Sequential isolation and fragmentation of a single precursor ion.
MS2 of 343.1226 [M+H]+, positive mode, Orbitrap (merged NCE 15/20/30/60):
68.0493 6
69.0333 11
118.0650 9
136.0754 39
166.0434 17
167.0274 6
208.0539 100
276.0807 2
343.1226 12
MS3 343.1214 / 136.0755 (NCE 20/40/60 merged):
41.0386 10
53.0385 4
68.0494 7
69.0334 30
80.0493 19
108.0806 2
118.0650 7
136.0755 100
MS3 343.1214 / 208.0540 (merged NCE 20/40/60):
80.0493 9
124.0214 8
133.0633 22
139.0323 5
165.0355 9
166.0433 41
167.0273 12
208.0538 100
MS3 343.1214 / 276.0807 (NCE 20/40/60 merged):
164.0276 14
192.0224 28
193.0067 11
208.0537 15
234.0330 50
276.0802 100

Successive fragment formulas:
C17H19N4O2S+, minus C9H9N3OS gives C8H10NO+
C17H19N4O2S+, minus C8H9NO gives C9H10N3OS+
C17H19N4O2S+, minus C4H5N gives C13H14N3O2S+
- Which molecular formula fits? C17H18N4O2S
- Canonical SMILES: CC(=O)Nc1ccc2nc(NC(=O)CCCn3cccc3)sc2c1
- Assigned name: N-[6-(acetylamino)-1,3-benzothiazol-2-yl]-4-(1H-pyrrol-1-yl)butanamide
